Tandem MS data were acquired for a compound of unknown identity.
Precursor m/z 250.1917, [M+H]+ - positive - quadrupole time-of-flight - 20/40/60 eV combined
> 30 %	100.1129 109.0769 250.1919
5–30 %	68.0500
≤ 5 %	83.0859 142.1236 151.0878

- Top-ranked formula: C14H23N3O
- Top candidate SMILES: Cc1n[nH]c(C)c1CCC(=O)N1CC(C)CC1C
